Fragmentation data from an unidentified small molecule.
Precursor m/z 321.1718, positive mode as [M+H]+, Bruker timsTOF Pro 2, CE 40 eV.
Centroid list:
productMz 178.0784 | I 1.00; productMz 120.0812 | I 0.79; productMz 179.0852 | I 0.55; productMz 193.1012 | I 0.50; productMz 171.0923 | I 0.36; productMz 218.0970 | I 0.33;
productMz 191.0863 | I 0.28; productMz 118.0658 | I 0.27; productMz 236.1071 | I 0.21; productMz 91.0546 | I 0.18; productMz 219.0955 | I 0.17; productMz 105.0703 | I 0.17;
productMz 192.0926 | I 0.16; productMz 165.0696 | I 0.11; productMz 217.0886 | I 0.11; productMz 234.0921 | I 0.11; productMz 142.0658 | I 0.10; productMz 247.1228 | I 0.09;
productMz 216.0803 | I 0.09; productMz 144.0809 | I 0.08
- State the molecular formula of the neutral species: C19H20N4O
- Structure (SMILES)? C(C(=O)NCc1cccc(CN)c1)(c1ccccc1)n1cccn1
- What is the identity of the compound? N-{[3-(aminomethyl)phenyl]methyl}-2-phenyl-2-(1H-pyrazol-1-yl)acetamide
